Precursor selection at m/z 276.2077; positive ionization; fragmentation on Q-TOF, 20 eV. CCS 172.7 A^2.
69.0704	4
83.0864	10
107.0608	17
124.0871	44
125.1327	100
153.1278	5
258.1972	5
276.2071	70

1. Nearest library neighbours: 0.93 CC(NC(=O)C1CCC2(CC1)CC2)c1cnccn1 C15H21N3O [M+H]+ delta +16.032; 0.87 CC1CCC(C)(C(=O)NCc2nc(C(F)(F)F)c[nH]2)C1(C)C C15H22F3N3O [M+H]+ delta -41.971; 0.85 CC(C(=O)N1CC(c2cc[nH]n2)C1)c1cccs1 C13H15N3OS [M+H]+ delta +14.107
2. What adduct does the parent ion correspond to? [M+H]+
3. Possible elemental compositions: C13H26FN3O2 (-1.8 ppm), C16H25N3O (+2.4 ppm), C15H30ClNO (-4.2 ppm), C9H22FN9 (+8.0 ppm), C13H29N3OS (-9.8 ppm); 6 CHNOPSFCl formulas within 10 ppm
4. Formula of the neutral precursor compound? C16H25N3O
5. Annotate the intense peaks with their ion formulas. 125.1327 C9H17+; 124.0871 C6H10N3+; 107.0608 C6H7N2+
6. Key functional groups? amide
7. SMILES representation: CC1CC(C(=O)NC(C)c2cnccn2)CC(C)(C)C1
8. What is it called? 3,3,5-trimethyl-N-[(1R)-1-(pyrazin-2-yl)ethyl]cyclohexane-1-carboxamide
